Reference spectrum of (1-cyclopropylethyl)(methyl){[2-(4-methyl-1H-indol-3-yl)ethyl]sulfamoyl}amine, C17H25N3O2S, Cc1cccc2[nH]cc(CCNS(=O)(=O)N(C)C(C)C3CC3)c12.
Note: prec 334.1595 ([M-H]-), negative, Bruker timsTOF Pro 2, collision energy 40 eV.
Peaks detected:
64.971 (3, HO2S-), 77.966 (4, NO2S-), 78.974 (29, HNO2S-), 79.982 (6, H2NO2S-), 91.982 (3, CH2NO2S-), 109.008 (31, C9H-), 177.071 (100)
Ion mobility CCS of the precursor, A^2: 173.2
